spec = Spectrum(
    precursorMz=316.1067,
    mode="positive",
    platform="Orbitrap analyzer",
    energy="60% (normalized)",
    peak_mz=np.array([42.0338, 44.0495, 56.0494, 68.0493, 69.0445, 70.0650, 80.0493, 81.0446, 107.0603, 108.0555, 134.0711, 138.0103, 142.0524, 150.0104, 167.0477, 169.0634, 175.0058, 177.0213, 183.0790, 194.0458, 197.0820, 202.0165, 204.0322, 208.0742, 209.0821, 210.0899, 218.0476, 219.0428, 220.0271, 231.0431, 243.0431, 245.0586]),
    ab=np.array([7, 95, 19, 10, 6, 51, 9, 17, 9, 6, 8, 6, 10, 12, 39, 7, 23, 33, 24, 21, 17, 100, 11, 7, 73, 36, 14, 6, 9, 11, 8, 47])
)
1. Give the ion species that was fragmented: [M+H]+
2. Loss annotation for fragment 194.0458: C4H11ClN2
3. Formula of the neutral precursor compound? C14H14ClN7
4. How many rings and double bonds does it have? 11
5. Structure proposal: C1CN(c2ncnc3c2nnn3-c2ccc(Cl)cc2)CCN1
6. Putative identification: 3-(4-chlorophenyl)-7-(piperazin-1-yl)-3H-[1,2,3]triazolo[4,5-d]pyrimidine
